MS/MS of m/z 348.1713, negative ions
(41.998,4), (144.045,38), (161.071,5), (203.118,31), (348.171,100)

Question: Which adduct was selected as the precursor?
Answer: [M-H]-
Question: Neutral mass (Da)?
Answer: 349.1790
Question: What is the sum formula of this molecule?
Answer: C21H23N3O2
Question: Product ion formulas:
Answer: 203.118 C12H15N2O-; 161.071 C9H9N2O-; 144.045 C9H6NO-; 41.998 CNO-
Question: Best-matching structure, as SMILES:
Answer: O=C1Cc2cc(CNC(=O)NC3CCCCc4ccccc43)ccc2N1
Question: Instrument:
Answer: Orbitrap ID-X
Question: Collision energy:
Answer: NCE 20
